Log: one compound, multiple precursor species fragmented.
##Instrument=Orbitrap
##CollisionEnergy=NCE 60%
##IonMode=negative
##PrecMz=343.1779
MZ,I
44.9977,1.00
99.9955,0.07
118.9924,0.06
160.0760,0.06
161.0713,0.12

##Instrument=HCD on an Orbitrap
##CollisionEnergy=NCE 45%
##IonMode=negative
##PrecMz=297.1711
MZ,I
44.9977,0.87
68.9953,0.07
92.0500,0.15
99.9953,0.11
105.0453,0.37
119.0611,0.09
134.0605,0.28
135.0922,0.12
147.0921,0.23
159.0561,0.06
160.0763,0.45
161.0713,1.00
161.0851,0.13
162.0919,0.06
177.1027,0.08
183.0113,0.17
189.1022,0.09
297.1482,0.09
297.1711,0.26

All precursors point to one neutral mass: 298.1797 from 343.1779 as [M+HCOO]-, 298.1784 from 297.1711 as [M-H]-.
- Anyone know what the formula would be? C17H22N4O
- Assign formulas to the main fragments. from the [M+HCOO]- precursor, 161.0713 C9H9N2O-, 99.9955 C7O-
- Write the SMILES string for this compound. c1(C(C)NCc2cnc3n2CCC3)cccc(NC(C)=O)c1
